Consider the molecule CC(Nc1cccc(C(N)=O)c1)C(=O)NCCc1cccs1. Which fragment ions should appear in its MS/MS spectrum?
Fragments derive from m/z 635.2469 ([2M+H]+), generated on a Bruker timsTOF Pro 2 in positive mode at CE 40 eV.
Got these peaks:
strong (over 30%): m/z 163.0871 [C9H11N2O+] 191.0816 [C10H11N2O2+] 273.1058 [C15H17N2OS+]
medium (5 to 30%): m/z 111.0269 [C6H7S+] 128.0532 [C6H10NS+]
Ion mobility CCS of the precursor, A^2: 242.4
